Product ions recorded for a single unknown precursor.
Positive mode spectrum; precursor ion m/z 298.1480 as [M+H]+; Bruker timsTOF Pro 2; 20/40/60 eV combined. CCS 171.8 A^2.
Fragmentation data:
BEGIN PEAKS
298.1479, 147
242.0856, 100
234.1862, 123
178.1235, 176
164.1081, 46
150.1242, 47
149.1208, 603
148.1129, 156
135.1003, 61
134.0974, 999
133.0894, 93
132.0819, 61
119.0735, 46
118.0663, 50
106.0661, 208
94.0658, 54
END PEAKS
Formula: C15H23NO3S
Rdbe: 5
Groups: aniline nitrogen; sulfonamide; benzene ring
Smiles: CC(C)(C)c1ccc(NS(=O)(=O)CC2CCCO2)cc1
